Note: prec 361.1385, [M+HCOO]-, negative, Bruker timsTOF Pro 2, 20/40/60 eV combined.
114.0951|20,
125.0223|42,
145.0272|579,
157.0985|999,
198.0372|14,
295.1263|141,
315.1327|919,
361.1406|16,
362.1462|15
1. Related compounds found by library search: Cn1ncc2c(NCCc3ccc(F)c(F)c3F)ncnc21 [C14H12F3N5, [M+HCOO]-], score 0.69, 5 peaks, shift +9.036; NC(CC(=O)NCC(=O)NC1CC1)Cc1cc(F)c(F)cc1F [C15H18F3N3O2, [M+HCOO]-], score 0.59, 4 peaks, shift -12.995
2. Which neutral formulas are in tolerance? C8H19F3N8S (-0.8 ppm), C15H19F3N2O2 (+1.4 ppm), C11H26Cl2N4O2 (-9.4 ppm); 43 CHNOPSFCl formulas within 10 ppm
3. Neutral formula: C15H19F3N2O2
4. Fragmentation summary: 315.1327 C15H18F3N2O2-; 295.1263 C15H17F2N2O2-; 157.0985 C7H13N2O2-; 145.0272 C7H4F3-
5. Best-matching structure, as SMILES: O=C(NCCc1cc(F)c(F)c(F)c1)N1CCCC(CO)C1
